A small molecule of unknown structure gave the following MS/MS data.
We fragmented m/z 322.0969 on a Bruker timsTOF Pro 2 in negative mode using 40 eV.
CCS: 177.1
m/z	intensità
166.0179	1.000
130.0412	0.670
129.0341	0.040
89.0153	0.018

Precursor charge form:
[M-H]-
Candidate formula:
C15H18ClN3O3
Top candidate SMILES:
Cc1nc(NCC(C(=O)O)C2CCOCC2)c(Cl)cc1C#N
